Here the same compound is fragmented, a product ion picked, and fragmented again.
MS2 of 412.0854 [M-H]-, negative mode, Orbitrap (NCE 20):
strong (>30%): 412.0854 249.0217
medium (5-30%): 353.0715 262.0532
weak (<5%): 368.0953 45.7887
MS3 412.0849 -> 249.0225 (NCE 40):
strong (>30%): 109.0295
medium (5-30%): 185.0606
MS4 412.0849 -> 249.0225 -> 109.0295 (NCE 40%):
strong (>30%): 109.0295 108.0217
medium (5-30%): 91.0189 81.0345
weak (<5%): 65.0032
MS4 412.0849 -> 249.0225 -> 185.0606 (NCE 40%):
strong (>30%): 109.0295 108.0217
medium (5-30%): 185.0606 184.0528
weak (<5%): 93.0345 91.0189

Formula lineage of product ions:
C21H18NO6S- -(C9H9NO2)-> C12H9O4S- -(C6H4O2S)-> C6H5O2-
C21H18NO6S- -(C9H9NO2)-> C12H9O4S- -(O2S)-> C12H9O2-
Question: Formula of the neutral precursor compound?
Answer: C21H19NO6S
Question: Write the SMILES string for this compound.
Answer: c1(Oc2ccc(S(=O)(=O)NCc3ccc(C(=O)O)cc3)cc2)ccccc1OC
